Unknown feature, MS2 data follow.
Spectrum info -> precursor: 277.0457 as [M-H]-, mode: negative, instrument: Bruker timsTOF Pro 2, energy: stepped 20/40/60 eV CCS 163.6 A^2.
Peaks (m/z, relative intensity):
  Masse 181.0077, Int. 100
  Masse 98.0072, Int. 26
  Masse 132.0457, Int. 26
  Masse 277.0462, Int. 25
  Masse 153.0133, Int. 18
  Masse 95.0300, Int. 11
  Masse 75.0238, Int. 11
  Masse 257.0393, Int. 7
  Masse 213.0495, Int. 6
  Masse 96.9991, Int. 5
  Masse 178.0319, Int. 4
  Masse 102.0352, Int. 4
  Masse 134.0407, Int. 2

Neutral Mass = 278.0525
Precursor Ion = C13H10FN2O2S-
Formula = C13H11FN2O2S
Rdbe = 9
Smiles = O=C(CNC(=O)c1ccccc1F)Nc1ccsc1
